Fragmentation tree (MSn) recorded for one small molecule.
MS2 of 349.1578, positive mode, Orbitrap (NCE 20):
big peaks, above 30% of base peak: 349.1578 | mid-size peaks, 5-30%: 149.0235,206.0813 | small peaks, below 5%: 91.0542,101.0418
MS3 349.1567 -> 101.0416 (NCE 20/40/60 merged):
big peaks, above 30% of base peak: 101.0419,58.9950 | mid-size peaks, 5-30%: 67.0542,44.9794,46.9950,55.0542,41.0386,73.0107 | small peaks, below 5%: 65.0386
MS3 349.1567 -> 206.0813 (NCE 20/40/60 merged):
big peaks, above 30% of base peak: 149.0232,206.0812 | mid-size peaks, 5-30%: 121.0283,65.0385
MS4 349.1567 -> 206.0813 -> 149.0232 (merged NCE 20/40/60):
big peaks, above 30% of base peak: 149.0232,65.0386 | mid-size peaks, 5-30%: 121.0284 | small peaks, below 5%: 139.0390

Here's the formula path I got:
C18H25N2O3S+ -(C13H16N2O3)-> C5H9S+
C18H25N2O3S+ -(C7H13NS)-> C11H12NO3+ -(C3H7N)-> C8H5O3+
The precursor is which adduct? [M+H]+. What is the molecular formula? C18H24N2O3S. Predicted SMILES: O1COc2ccc(C(=O)N3CCCN(C4CCSCC4)CC3)cc21.
